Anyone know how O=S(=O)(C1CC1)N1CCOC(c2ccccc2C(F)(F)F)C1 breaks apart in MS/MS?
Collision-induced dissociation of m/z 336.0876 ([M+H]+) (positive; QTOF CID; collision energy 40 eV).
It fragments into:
[128.0500,6];[130.0658,2];[131.0734,4];[133.0453,5];[148.0563,15];[153.0520,3];[159.0422,3];[160.0549,2];[166.0472,3];[168.0627,6];[174.0720,3];[180.0626,28];[188.0684,4];[198.0532,4];[200.0689,100];[231.0869,3]
CCS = 167.2
